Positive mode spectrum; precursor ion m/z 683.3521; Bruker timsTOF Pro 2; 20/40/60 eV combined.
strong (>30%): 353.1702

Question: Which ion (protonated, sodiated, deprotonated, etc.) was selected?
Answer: [2M+Na]+
Question: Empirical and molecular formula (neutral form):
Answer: C16H22N6O2
Question: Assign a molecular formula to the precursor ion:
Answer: C32H44N12NaO4+
